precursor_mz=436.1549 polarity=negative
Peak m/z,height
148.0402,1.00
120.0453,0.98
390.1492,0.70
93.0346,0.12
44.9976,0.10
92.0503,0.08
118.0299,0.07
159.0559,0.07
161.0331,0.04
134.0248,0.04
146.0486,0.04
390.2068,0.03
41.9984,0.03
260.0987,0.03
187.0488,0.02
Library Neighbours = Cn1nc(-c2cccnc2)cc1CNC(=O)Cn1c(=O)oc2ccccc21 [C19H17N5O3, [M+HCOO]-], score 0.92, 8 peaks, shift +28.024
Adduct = [M+HCOO]-
Formula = C19H25N3O4S
Groups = amide, tertiary amine, thioether, benzene ring, morpholine
Smiles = O=C(Cn1c(=O)oc2ccccc21)NCC1(N2CCOCC2)CCSCC1
Instrument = Orbitrap ID-X, MSn scans merged into one pseudo-MS2
Collision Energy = merged NCE 15/20/40/60
